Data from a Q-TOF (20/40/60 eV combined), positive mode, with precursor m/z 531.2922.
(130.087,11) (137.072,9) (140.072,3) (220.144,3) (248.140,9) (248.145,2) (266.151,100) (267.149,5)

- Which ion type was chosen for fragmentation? [2M+H]+
- What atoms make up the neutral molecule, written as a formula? C13H19N3O3
- Precursor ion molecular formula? C26H39N6O6+
- Proposed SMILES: Cn1cc(CCC(=O)N2CCCC(C(=O)O)C2)cn1
- Annotated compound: 1-[3-(1-methyl-1H-pyrazol-4-yl)propanoyl]piperidine-3-carboxylic acid
